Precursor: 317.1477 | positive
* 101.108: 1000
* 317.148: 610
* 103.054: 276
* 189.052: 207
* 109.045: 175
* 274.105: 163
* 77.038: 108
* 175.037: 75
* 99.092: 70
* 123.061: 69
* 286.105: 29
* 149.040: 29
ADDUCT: [M+H]+
NEUTRAL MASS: 316.1399
FORMULA: C15H19F3N2O2
DIAGNOSTIC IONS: 77.038 = phenyl
GROUPS: amide, tertiary amine, benzene ring, piperazine, trifluoromethyl
SMILES: FC(F)(F)Oc1ccccc1CCC(=O)N1CCN(C)CC1
NAME: 1-(4-methylpiperazin-1-yl)-3-[2-(trifluoromethoxy)phenyl]propan-1-one
INSTRUMENT: Bruker timsTOF Pro 2
COLLISION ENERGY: stepped 20/40/60 eV
CCS: 165.0
